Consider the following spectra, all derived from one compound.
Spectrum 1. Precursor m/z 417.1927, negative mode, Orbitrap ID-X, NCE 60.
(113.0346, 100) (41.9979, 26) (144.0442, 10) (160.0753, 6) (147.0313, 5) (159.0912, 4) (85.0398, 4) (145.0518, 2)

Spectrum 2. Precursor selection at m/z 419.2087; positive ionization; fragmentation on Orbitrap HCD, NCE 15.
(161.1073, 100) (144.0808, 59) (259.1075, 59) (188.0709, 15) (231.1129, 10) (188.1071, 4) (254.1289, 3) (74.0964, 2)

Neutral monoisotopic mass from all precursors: 418.2000 from 417.1927 as [M-H]-, 418.2014 from 419.2087 as [M+H]+.
Q: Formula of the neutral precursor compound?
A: C24H26N4O3
Q: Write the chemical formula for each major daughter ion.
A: from the [M-H]- precursor, 41.9979 CNO-
Q: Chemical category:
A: Organic acids and derivatives > Carboxylic acids and derivatives
Q: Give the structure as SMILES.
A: COc1ccc2c(c1)cc(C(=O)NC(C)C(=O)NCCc1c[nH]c3ccccc13)n2C
